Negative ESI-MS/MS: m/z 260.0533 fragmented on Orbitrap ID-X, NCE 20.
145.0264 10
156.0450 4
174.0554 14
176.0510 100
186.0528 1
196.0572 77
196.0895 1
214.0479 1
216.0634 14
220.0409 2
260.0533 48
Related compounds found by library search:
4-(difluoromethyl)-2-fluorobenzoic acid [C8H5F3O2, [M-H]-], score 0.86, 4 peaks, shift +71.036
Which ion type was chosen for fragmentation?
[M-H]-
Formulas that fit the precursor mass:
C8H17ClFNO3S (+1.6 ppm), C8H15Cl2F2N3 (-2.0 ppm), C7H17FNO4PS (+2.2 ppm), C17H11NS (-2.5 ppm), C11H10F3NO3 (-2.7 ppm); 17 CHNOPSFCl formulas within 5 ppm
Based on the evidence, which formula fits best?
C11H10F3NO3
Which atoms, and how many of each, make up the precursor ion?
C11H9F3NO3-
Assign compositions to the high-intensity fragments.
216.0634 C10H9F3NO-, 196.0572 C10H8F2NO-, 176.0510 C10H7FNO-
Name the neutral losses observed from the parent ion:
CO2 (carbon dioxide) to 216.0634
Which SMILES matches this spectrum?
CN(CC(=O)O)C(=O)c1cccc(C(F)(F)F)c1
